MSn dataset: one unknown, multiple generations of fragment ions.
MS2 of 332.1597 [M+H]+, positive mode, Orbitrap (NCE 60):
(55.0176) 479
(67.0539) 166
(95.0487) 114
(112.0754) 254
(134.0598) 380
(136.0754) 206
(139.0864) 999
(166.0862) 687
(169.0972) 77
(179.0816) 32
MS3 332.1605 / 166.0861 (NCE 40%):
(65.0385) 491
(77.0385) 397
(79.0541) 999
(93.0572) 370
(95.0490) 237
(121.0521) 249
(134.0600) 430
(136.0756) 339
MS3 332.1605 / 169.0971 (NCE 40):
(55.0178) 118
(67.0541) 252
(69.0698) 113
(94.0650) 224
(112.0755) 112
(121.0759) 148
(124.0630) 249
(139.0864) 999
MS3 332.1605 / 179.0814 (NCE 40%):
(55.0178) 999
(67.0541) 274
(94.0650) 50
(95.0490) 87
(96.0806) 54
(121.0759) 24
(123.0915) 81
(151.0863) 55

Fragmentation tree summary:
C17H22N3O4+, minus C8H10N2O2 gives C9H12NO2+
C17H22N3O4+, minus C8H11NO2 gives C9H11N2O2+
{"formula": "C17H21N3O4", "smiles": "COc1cc(NC(=O)Cn2cnc(C(C)C)cc2=O)cc(OC)c1"}
